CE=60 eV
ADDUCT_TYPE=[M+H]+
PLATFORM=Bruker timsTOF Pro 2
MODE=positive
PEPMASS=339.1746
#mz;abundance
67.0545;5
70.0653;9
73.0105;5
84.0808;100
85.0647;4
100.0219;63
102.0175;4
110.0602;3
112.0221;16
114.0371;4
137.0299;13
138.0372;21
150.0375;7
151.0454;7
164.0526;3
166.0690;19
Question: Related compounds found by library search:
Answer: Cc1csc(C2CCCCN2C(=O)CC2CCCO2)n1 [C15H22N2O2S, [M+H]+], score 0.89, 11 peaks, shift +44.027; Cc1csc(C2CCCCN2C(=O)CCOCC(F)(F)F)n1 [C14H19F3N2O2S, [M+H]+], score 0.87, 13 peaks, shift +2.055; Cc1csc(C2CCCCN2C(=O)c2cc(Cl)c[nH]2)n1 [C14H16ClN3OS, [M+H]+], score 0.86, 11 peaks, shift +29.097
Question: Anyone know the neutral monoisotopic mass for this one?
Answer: 338.1664
Question: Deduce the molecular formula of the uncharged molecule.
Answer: C17H26N2O3S
Question: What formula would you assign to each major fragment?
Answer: 166.0690 C9H12NS+, 138.0372 C7H8NS+, 112.0221 C5H6NS+, 100.0219 C4H6NS+, 84.0808 C5H10N+
Question: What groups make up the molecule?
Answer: amide; piperidine; thiazole
Question: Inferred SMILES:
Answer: Cc1csc(C2CCCCN2C(=O)CCOCC2CCCO2)n1
